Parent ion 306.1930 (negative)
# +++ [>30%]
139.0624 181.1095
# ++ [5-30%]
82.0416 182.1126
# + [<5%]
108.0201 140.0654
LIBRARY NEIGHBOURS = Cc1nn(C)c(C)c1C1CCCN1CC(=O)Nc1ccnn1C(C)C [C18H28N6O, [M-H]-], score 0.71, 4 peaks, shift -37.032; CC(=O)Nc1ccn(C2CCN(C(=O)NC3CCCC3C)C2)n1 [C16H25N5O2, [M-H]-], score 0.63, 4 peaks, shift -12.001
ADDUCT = [M-H]-
FORMULA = C15H25N5O2
SMILES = n1(C(C)C)nccc1NC(=O)CNC(=O)NC1CCCCC1
NAME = 2-[(cyclohexylcarbamoyl)amino]-N-[1-(propan-2-yl)-1H-pyrazol-5-yl]acetamide
INSTRUMENT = Bruker timsTOF Pro 2
COLLISION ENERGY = 40 eV
CCS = 181.8
